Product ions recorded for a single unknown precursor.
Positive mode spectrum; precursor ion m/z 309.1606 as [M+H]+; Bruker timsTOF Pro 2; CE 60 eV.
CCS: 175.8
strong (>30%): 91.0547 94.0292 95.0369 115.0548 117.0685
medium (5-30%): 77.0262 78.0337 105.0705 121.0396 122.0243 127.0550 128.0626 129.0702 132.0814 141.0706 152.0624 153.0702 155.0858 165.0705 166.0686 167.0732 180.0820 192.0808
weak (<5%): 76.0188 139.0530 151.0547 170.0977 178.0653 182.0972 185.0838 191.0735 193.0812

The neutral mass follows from [M+H]+ as 309.1606 - 1.0073 = 308.1533 Da.
Formula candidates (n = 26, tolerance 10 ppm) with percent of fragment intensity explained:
C19H20N2O2 +2.7 ppm, 90%
C12H17FN8O +7.7 ppm, 88%
C16H24N2O2S -8.2 ppm, 75%
Formula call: C19H20N2O2 | +2.7 ppm | RDBE 11
Explaining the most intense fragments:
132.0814 C9H10N+, loss of C10H11NO2
122.0243 C6H4NO2+, loss of C13H17N
121.0396 C6H5N2O+, loss of C13H16O
117.0685 C9H9+, loss of C10H12N2O2
115.0548 C9H7+, loss of C10H14N2O2
95.0369 C5H5NO+, loss of C14H16NO
94.0292 C5H4NO+, loss of C14H17NO
91.0547 C7H7+, loss of C12H14N2O2; benzyl/tropylium
77.0262 C5H3N+, loss of C14H18NO2
Taken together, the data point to c1cnc(OC2CCC2)cc1C(=O)NCC1Cc2ccccc21 (C19H20N2O2).
